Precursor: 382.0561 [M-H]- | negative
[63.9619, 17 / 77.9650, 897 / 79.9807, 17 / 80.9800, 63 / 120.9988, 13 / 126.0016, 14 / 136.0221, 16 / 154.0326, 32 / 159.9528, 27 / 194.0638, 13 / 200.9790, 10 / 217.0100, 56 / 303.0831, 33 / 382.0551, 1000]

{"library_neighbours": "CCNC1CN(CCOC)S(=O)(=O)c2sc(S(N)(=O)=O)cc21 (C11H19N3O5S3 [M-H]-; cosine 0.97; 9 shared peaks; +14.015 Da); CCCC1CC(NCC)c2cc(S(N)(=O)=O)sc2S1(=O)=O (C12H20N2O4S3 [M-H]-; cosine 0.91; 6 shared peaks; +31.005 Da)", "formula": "C12H21N3O5S3", "fragments": "303.0831 C12H19N2O3S2-; 217.0100 C7H9N2O2S2-; 80.9800 C4HS-; 77.9650 NO2S-", "class": "Thienothiazines", "smiles": "CCNC1CN(CCCOC)S(=O)(=O)c2sc(S(N)(=O)=O)cc21", "name": "Brinzolamide", "instrument": "Orbitrap ID-X", "collision_energy": "NCE 20/45/60 merged"}
